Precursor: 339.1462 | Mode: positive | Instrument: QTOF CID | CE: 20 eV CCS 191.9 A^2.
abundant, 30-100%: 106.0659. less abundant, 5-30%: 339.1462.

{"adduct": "[M+H]+", "formula": "C18H18N4O3", "fragments": "106.0659 C7H8N+", "smiles": "CCn1c(=O)[nH]c2cc(C(=O)NCCc3ccncc3)ccc2c1=O", "name": "3-ethyl-2,4-dioxo-N-[2-(pyridin-4-yl)ethyl]-1,2,3,4-tetrahydroquinazoline-7-carboxamide"}
